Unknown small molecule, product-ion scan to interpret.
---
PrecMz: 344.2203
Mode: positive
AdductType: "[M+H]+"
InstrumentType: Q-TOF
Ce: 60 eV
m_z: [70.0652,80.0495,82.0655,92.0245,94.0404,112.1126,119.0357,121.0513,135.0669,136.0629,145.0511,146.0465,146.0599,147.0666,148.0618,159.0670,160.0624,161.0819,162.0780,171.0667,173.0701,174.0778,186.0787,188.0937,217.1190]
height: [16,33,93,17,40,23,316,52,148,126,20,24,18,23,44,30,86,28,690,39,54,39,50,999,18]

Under [M+H]+, neutral M equals 344.2203 - 1.0073 = 343.2130 Da.
The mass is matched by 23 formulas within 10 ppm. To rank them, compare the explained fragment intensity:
C17H25N7O +2.8 ppm, 100%
C16H29N3O5 +6.7 ppm, 95%
C18H30FNO4 -8.3 ppm, 93%
Looks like C17H25N7O is the answer: fragments fit, +2.8 ppm, RDBE 9.
Diagnostic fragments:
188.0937 C9H10N5+, loss of C8H16N2O
162.0780 C7H8N5+, loss of C10H18N2O
136.0629 C5H6N5+, loss of C12H20N2O; protonated adenine
119.0357 C5H3N4+, loss of C12H23N3O
82.0655 C5H8N+, loss of C12H18N6O
Best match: CC1CCCCN1C(=O)CN1CCN(c2ncnc3nc[nH]c23)CC1 [C17H25N7O]
